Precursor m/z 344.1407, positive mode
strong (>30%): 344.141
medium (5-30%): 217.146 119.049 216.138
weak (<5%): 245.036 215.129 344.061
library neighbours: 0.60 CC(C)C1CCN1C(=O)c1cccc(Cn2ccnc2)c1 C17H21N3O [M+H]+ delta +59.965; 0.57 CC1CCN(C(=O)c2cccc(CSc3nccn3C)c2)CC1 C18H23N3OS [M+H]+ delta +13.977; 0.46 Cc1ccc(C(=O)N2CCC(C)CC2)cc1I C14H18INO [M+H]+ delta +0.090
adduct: [M+H]+
neutral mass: 343.1339
candidate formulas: C10H20ClF2N7O2 (-0.2 ppm), C20H22ClNO2 (-1.4 ppm), C12H19FN7O2P (+3.6 ppm), C15H25ClF3NS (-4.1 ppm); 30 CHNOPSFCl formulas within 5 ppm
formula: C20H22ClNO2
fragments: 217.146 C14H19NO+; 216.138 C14H18NO+; 119.049 C8H7O+
name: 2-chlorophenyl 3-[(2-methyl-1-piperidinyl)carbonyl]benzyl ether
smiles: CC1CCCCN1C(=O)c1cccc(COc2ccccc2Cl)c1
instrument: Orbitrap ID-X
collision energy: NCE 20
